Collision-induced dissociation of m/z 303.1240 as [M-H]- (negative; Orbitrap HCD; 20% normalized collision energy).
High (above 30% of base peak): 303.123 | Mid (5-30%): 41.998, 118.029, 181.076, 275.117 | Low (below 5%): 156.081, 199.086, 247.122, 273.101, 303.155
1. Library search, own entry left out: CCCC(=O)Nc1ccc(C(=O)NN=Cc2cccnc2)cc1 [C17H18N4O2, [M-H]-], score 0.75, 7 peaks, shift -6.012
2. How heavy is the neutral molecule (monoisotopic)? 304.1324
3. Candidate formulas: C8H22FN4O5P (+0.3 ppm), C15H22F2O2S (+1.4 ppm), C18H16N4O (-3.7 ppm), C10H18ClFN8 (-4.7 ppm); 19 CHNOPSFCl formulas within 5 ppm
4. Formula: C18H16N4O
5. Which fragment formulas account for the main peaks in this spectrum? 199.086 C12H11N2O-; 181.076 C12H9N2-; 156.081 C11H10N-; 41.998 CNO-
6. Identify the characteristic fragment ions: 41.998 = cyanate
7. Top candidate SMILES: c1cc2nc(C)c(C(=O)NN=Cc3cccnc3)cc2cc1C
